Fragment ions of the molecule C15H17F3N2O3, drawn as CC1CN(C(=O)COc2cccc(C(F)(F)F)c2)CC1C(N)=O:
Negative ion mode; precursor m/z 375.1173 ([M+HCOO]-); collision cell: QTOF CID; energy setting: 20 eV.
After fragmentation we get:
n|mass/charge|intensity
1|329.111|1.00
2|161.023|0.85
3|201.016|0.23
4|127.089|0.07
